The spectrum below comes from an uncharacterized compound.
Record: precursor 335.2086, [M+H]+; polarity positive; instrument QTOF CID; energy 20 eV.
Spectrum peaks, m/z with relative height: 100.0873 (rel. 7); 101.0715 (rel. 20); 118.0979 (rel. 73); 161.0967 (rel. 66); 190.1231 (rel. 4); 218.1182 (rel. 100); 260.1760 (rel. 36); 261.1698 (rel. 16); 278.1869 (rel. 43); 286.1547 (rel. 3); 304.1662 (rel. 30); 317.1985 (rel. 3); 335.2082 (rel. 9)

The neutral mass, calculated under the [M+H]+ assumption, is 335.2086 - 1.0073 = 334.2013 Da.
At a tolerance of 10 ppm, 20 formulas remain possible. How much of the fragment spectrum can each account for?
C10H26N10OS +0.4 ppm, 79%
C17H26N4O3 +2.5 ppm, 99%
C11H27N8O2P +5.6 ppm, 84%
C10H23FN10O2 +7.1 ppm, 99%
Tie-break: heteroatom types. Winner C17H26N4O3 (+2.5 ppm, RDBE 7); runner-up C10H23FN10O2 needs more element kinds.
Explaining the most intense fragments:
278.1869 C15H24N3O2+, loss of C2H3NO
260.1760 C15H22N3O+, loss of C2H5NO2
218.1182 C13H16NO2+, loss of C4H11N3O
161.0967 C11H13O+, loss of C6H14N4O2
118.0979 C4H12N3O+, loss of C13H15NO2
Substructures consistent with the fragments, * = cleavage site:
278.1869 *NCCNC(=O)CNC(=O)c1ccc(C(C)(C)C)cc1
218.1182 *C(=O)CNC(=O)c1ccc(C(C)(C)C)cc1
161.0967 *C(=O)c1ccc(C(C)(C)C)cc1
118.0979 *NCCNC(=O)NC
Verdict: CNC(=O)NCCNC(=O)CNC(=O)c1ccc(C(C)(C)C)cc1 (formula C17H26N4O3).
